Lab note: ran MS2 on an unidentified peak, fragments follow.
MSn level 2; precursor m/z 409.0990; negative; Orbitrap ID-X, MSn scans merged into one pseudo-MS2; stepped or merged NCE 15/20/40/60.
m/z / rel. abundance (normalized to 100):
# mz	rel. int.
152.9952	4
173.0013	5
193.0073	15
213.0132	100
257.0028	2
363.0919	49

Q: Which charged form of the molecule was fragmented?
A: [M+HCOO]-
Q: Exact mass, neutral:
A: 364.1010
Q: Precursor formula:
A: C17H15F6N2O3-
Q: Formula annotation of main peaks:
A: 193.0073 C8H2F5-; 173.0013 C8HF4-
Q: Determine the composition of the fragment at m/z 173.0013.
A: C8HF4-
Q: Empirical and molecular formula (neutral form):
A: C16H14F6N2O
Q: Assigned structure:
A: O=C(NCCCn1cccc1)c1cc(C(F)(F)F)cc(C(F)(F)F)c1
